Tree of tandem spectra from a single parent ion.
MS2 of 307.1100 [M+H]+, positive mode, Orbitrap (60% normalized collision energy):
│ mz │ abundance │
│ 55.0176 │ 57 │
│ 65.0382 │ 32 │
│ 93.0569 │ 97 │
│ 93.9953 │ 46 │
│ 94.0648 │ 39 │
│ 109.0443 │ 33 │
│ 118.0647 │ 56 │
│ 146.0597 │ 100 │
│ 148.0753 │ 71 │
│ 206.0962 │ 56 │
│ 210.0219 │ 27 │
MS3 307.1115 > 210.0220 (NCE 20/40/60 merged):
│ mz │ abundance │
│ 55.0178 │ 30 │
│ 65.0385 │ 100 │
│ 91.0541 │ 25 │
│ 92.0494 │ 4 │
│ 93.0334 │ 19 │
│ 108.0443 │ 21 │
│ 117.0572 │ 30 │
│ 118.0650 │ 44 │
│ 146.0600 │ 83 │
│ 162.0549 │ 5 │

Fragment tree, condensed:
C15H19N2O3S+ -(C6H11N)-> C9H8NO3S+
Best-fit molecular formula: C15H18N2O3S. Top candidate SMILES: CNS(=O)(=O)c1ccc(NC(=O)C2CC3C=CC2C3)cc1. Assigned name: N-[4-(methylsulfamoyl)phenyl]bicyclo[2.2.1]hept-5-ene-2-carboxamide.
